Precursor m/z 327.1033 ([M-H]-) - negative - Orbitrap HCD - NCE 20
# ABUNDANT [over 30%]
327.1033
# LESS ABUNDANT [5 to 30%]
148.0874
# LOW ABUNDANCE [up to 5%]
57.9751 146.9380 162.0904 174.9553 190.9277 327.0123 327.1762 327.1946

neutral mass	328.1106
candidate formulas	C15H16N6OS (-0.2 ppm), C7H17F5N6OS (+0.3 ppm), C9H15F3N6O4 (-0.3 ppm), C11H18F6O4 (-1.1 ppm), C17H17ClN4O (+4.5 ppm); 32 CHNOPSFCl formulas within 5 ppm
formula	C15H16N6OS
precursor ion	C15H15N6OS-
groups	furan; pyrazole
smiles	Cc1occc1-c1nnc2sc(-c3cc(CC(C)C)[nH]n3)nn12
name	6-(3-isobutyl-1H-pyrazol-5-yl)-3-(2-methyl-3-furyl)[1,2,4]triazolo[3,4-b][1,3,4]thiadiazole
